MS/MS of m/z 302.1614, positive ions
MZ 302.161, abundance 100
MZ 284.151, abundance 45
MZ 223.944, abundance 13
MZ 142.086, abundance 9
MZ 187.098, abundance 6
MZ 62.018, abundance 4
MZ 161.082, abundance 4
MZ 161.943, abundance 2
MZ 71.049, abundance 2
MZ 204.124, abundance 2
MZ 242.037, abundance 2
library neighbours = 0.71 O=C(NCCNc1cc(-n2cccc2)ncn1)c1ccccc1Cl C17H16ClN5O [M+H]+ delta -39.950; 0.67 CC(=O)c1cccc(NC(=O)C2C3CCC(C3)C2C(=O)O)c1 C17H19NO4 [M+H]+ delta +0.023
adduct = [M+H]+
candidate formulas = C7H21ClFN9O (-0.1 ppm), C15H19N5O2 (+0.8 ppm), C10H22F3N5S (-2.3 ppm), C9H25Cl2N7 (-2.4 ppm); 10 CHNOPSFCl formulas within 5 ppm
formula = C15H19N5O2
smiles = O=C(NCCNc1cc(-n2cccc2)ncn1)C1CCCO1
instrument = Orbitrap ID-X
collision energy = 20% (normalized)
